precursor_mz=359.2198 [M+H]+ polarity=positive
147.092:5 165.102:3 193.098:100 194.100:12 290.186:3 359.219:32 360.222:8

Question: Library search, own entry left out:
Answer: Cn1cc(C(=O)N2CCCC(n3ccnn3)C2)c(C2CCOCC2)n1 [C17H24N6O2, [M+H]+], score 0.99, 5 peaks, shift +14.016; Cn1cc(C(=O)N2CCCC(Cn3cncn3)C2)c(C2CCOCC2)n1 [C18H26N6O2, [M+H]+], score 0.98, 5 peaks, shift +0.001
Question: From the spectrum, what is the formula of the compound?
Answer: C18H26N6O2
Question: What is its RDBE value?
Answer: 9
Question: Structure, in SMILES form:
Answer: Cn1cc(C(=O)N2CCCC(Cn3ccnn3)C2)c(C2CCOCC2)n1
Question: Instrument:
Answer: Bruker timsTOF Pro 2
Question: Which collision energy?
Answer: 20 eV
Question: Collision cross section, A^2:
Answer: 179.4
